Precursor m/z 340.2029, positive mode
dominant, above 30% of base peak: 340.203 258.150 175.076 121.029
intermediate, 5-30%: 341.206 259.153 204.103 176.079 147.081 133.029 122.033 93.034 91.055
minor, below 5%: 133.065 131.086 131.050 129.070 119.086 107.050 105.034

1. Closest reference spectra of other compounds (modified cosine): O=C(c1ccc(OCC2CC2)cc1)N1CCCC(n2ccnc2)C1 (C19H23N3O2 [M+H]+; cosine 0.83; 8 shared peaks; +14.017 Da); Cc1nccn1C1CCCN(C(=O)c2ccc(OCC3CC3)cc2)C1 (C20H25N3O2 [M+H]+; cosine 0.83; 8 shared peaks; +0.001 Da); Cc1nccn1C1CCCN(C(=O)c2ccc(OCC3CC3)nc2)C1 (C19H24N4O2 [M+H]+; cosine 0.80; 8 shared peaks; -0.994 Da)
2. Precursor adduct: [M+H]+
3. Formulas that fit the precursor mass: C19H30ClNO2 (-2.6 ppm), C20H25N3O2 (+2.8 ppm), C12H29N5O4S (+4.7 ppm), C15H31FNO4P (-5.5 ppm); 29 CHNOPSFCl formulas within 10 ppm
4. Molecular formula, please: C20H25N3O2
5. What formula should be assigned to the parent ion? C20H26N3O2+
6. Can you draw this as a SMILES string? O(CC1CC1)c1ccccc1C(=O)N1CCCC(n2ccnc2C)C1
7. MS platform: Bruker timsTOF Pro 2
8. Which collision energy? stepped 20/40/60 eV
9. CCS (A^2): 183.7
